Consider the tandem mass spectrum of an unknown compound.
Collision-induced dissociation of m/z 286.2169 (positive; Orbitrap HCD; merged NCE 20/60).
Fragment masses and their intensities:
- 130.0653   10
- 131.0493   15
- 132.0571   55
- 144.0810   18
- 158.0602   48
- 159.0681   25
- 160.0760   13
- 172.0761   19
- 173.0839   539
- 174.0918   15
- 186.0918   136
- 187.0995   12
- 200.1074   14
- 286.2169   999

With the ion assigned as [M+H]+, the free molecule has mass 286.2169 - 1.0073 = 285.2096.
The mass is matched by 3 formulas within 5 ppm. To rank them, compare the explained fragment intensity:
C19H27NO +1.3 ppm, 100%
C9H25F2N7O +2.7 ppm, 9%
C16H28FNO2 -2.7 ppm, 0%
C19H27NO is favoured by the fragmentation data (+1.3 ppm; RDBE 7).
Which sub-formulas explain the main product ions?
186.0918 C12H12NO+, loss of C7H16
173.0839 C11H11NO+, loss of C8H17
158.0602 C10H8NO+, loss of C9H20
Fragment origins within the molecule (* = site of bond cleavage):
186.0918 *CCc1cc(=O)c2ccccc2n1C
173.0839 *Cc1cc(=O)c2ccccc2n1C
158.0602 *c1cc(=O)c2ccccc2n1C
The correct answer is 1-Methyl-2-nonylquinolin-4(1H)-one, C19H27NO, SMILES CCCCCCCCCc1cc(=O)c2ccccc2n1C.
Other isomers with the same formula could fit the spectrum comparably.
